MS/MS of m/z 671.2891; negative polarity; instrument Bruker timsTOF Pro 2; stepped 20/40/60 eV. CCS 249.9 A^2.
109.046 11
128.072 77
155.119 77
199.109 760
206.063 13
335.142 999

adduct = [2M-H]-
neutral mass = 336.1485
formula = C17H21FN2O4
fragments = 199.109 C9H15N2O3-; 155.119 C8H15N2O-; 128.072 C6H10NO2-
smiles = CN(CC(=O)N1CCCC(C(=O)O)C1)C(=O)Cc1cccc(F)c1
